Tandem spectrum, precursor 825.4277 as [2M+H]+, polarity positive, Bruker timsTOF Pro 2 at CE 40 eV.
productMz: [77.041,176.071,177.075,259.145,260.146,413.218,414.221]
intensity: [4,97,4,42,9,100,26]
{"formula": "C22H28N4O4", "precursor_ion": "C44H57N8O8+", "fragments": "413.218 C22H29N4O4+, 259.145 C15H19N2O2+, 176.071 C10H10NO2+", "smiles": "CC(=O)Nc1cccc(C(=O)N2CCCCC2c2nnc(C3CCOCC3)o2)c1C"}
